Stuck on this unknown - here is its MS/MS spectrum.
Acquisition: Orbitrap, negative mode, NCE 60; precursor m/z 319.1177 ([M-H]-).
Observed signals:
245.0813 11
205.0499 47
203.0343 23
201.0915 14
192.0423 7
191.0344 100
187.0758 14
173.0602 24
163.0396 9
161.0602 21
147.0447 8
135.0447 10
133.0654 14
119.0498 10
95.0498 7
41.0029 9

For [M-H]- the neutral molecule weighs 319.1177 + 1.0073 = 320.1250.
How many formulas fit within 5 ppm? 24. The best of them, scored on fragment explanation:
C8H19F3N6O2S +2.3 ppm, 90%
C15H22F2O3S -2.5 ppm, 84%
C17H20O6 -3.2 ppm, 100%
C8H22FN4O6P -3.5 ppm, 92%
Fragment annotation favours C17H20O6, with a -3.2 ppm error and RDBE of 8.
Which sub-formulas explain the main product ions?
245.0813 C14H13O4-, loss of C3H6O2
205.0499 C11H9O4-, loss of C6H10O2
201.0915 C13H13O2-, loss of C4H6O4
191.0344 C10H7O4-, loss of C7H12O2
187.0758 C12H11O2-, loss of C5H8O4
173.0602 C11H9O2-, loss of C6H10O4
161.0602 C10H9O2-, loss of C7H10O4
133.0654 C9H9O-, loss of C8H10O5
119.0498 C8H7O-, loss of C9H12O5
Here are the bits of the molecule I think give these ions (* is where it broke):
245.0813 *C(C)=CCc1c(O)c2c(c(C)c1OC)COC2=O
205.0499 *Cc1c(O)c2c(c(C)c1OC)COC2=O
191.0344 *c1c(O)c2c(c(C)c1OC)COC2=O
Top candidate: mycophenolic acid, C17H20O6, SMILES c1(OC)c(C)c2c(c(O)c1CC=C(C)CCC(=O)O)C(=O)OC2
Predicted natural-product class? Polyketides > Cyclic polyketides
Taxa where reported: Penicillium griseofulvum, Penicillium brevicompactum, Penicillium roqueforti, Penicillium parvum and others
